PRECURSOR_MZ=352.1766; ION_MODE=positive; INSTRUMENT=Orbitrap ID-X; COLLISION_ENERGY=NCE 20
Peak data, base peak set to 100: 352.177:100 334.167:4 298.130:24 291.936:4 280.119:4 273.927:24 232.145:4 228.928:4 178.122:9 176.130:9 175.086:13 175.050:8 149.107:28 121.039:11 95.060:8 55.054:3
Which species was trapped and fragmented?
[M+H]+
Neutral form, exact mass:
351.1695
Elemental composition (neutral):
C19H21N5O2
Single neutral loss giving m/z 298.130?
C4H6
Tentative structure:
Cc1ccc(-c2[nH]nc(NC(=O)c3ccc(NCC4CC4)nc3)c2C)o1
Any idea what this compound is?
6-[(cyclopropylmethyl)amino]-N-[4-methyl-3-(5-methylfuran-2-yl)-1H-pyrazol-5-yl]pyridine-3-carboxamide
